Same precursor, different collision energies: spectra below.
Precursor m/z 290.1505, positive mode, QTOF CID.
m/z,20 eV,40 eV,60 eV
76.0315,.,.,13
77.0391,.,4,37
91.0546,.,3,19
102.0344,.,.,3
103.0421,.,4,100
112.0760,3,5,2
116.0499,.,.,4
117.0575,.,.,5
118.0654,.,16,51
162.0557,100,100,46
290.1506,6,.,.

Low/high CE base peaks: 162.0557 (C9H8NO2+) / 103.0421 (C7H5N+).
Question: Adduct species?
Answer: [M+H]+
Question: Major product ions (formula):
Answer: 162.0557 C9H8NO2+, 118.0654 C8H8N+, 103.0421 C7H5N+, 91.0546 C7H7+, 77.0391 C6H5+
Question: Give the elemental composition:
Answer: C15H19N3O3
Question: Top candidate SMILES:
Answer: CN1CC(NCc2ccc3c(c2)oc(=O)n3C)CCC1=O
Question: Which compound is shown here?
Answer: 3-methyl-6-{[(1-methyl-6-oxopiperidin-3-yl)amino]methyl}-2,3-dihydro-1,3-benzoxazol-2-one
